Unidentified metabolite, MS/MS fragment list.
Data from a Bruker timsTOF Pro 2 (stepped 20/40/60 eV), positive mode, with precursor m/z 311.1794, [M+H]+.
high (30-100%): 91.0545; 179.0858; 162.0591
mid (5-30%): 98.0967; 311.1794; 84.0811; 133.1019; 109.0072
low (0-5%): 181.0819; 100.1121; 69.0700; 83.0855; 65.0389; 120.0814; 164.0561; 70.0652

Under [M+H]+, neutral M equals 311.1794 - 1.0073 = 310.1721 Da.
A 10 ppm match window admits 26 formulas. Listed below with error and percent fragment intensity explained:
C24H22 -0.1 ppm, 70%
C14H20F2N6 +1.2 ppm, 97%
C16H26N2O2S +2.0 ppm, 99%
C21H23FO -3.8 ppm, 70%
C16H23FN2O3 +9.2 ppm, 70%
Looks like C16H26N2O2S is the answer: fragments fit, +2.0 ppm, RDBE 5.
Working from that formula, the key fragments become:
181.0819 C9H13N2S+, loss of C7H14O2
162.0591 C6H12NO2S+, loss of C10H15N
133.1019 C10H13+, loss of C6H14N2O2S
100.1121 C6H14N+, loss of C10H13NO2S
98.0967 C6H12N+, loss of C10H15NO2S
91.0545 C7H7+, loss of C9H20N2O2S; benzyl/tropylium
84.0811 C5H10N+, loss of C11H17NO2S; tetrahydropyridinium (piperidine type)
Best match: 3-methyl-N-(4-phenylbutan-2-yl)piperidine-1-sulfonamide (C16H26N2O2S), SMILES CC1CCCN(S(=O)(=O)NC(C)CCc2ccccc2)C1
Closely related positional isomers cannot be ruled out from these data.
